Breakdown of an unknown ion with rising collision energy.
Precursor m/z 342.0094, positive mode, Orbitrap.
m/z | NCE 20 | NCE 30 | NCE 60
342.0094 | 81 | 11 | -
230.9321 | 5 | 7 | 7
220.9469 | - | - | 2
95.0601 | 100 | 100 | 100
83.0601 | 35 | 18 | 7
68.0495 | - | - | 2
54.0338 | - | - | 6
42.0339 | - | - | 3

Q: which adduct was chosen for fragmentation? [M+H]+. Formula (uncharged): C12H12IN3O. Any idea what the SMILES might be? Cn1cc(CNC(=O)c2cccc(I)c2)cn1.
